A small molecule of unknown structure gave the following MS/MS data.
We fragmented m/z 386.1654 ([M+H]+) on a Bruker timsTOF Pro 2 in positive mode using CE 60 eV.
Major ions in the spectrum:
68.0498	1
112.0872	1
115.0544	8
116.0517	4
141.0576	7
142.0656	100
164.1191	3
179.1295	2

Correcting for [M+H]+, the parent compound comes out at 386.1654 - 1.0073 = 385.1581 Da.
Formula: C19H23N5O2S, +2.3 ppm, RDBE 11 (one of 87 candidates at 10 ppm).
The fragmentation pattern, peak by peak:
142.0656 C10H8N+, loss of C9H16N4O2S
141.0576 C10H7N+, loss of C9H17N4O2S
The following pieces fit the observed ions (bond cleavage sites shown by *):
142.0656 *Cc1cccc2cccnc12
141.0576 *Cc1cccc2cccnc12
Note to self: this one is n12nc(C(C)C)nc1C(NS(=O)(=O)Cc1cccc3cccnc13)CCC2, C19H23N5O2S.
